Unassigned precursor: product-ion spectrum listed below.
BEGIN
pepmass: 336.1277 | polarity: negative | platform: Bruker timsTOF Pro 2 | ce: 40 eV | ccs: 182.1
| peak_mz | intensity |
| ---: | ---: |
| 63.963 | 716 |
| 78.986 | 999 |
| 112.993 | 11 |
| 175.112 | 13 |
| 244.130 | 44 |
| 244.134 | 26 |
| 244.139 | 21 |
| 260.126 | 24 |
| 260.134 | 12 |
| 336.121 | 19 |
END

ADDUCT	[M-H]-
FRAGMENTS	78.986 CH3O2S-; 63.963 O2S-
FORMULA	C17H23NO4S
SMILES	COc1ccc(C2(C(=O)NC3CCS(=O)(=O)C3)CCCC2)cc1
NAME	N-(1,1-dioxo-1lambda6-thiolan-3-yl)-1-(4-methoxyphenyl)cyclopentane-1-carboxamide
